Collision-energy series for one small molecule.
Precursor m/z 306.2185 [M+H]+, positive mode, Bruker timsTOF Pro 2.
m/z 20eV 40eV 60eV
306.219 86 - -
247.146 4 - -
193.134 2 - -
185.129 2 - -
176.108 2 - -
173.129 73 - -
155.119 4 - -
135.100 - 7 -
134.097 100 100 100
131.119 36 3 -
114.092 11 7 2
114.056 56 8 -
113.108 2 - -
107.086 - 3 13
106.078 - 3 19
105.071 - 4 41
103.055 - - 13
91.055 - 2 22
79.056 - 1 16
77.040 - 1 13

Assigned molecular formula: C17H27N3O2
SMILES: Cc1cc(C)cc(NCCC(=O)NCCC(=O)NC(C)C)c1
